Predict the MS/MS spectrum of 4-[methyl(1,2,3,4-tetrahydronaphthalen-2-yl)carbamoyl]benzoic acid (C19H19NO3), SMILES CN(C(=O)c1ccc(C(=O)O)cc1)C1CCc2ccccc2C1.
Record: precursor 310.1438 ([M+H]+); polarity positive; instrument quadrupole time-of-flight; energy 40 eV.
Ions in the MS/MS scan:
mz,intensity
79.0544,3
91.0543,42
115.0537,3
116.0622,7
121.0286,3
123.0437,2
129.0706,9
131.0859,100
149.0240,22
180.0663,8
Ion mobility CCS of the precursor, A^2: 176.9
